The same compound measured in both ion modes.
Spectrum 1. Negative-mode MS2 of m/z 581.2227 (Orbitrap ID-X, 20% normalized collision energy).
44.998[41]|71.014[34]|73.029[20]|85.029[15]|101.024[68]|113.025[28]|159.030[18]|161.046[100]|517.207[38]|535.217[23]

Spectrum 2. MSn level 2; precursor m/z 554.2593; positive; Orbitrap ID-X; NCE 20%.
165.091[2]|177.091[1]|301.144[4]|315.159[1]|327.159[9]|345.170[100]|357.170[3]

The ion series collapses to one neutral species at 536.2245 from 581.2227 as [M+HCOO]-, 536.2255 from 554.2593 as [M+NH4]+.
- What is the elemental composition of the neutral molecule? C27H36O11
- Propose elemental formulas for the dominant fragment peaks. from the [M+NH4]+ precursor, 345.170 C20H25O5+; 327.159 C20H23O4+; 301.144 C18H21O4+
- Structure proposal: COc1ccc(C2Oc3c(OC)cc(CCCO)cc3C2COC2OC(CO)C(O)C(O)C2O)cc1OC
- Name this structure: [2-(3,4-Dimethoxyphenyl)-5-(3-hydroxypropyl)-7-methoxy-2,3-dihydro-1-benzofuran-3-yl]methyl hexopyranoside
